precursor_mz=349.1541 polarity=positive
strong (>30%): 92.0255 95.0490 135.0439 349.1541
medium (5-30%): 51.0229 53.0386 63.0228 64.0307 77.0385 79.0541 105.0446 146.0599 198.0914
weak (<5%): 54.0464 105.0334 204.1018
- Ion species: [M+H]+
- Molecular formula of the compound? C21H20N2O3
- Informative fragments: 135.0439 = methylenedioxybenzyl or methoxybenzoyl; 77.0385 = phenyl
- Output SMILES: COc1ccccc1C(=O)N1CCC(Oc2cccc3cccnc23)C1
- MS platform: Orbitrap ID-X, MSn scans merged into one pseudo-MS2
- CE: merged NCE 20/40/45/60
